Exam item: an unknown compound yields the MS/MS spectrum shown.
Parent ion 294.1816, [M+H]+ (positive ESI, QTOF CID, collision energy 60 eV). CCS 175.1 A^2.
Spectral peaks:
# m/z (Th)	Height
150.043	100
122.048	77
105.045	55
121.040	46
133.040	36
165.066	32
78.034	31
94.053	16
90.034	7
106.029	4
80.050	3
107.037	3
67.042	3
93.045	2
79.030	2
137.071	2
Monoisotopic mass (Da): 293.1739
What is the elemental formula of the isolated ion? C15H24N3O3+
What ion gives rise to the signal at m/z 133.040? C7H5N2O+
Q: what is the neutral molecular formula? C15H23N3O3
List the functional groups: methoxy, urea, pyridine, morpholine
Structure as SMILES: COc1ccc(NC(=O)N2CC(C)OC(C)(C)C2)c(C)n1
